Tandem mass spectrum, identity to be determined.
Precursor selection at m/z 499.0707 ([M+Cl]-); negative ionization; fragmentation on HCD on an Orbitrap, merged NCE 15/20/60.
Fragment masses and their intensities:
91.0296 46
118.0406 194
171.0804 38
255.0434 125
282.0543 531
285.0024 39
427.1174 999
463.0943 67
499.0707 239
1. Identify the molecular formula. C22H18Cl2N8
2. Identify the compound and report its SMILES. Cc1cnc(-c2cnc(NCCNc3ccc(C#N)cn3)nc2-c2ccc(Cl)cc2Cl)[nH]1
